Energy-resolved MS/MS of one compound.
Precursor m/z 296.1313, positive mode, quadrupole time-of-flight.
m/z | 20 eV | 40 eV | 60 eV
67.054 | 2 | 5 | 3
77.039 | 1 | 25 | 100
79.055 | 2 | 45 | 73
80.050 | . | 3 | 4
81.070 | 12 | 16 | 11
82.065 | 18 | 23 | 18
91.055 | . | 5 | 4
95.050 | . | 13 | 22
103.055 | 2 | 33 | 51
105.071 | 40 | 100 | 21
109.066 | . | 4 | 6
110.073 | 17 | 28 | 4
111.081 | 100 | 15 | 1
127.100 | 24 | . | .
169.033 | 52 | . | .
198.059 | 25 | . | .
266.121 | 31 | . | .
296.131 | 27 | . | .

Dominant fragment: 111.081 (C7H11O+) at low energy, 77.039 (C6H5+) at high energy.
Which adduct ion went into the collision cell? [M+H]+. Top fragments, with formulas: 266.121 C14H20NO2S+; 198.059 C9H12NO2S+; 169.033 C8H9O2S+; 127.100 C7H13NO+; 111.081 C7H11O+; 110.073 C7H10O+; 105.071 C8H9+; 103.055 C8H7+. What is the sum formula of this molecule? C15H21NO3S. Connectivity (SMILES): CCc1cccc(S(=O)(=O)NC2CC23CCOCC3)c1. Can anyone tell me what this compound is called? 3-ethyl-N-{6-oxaspiro[2.5]octan-1-yl}benzene-1-sulfonamide.
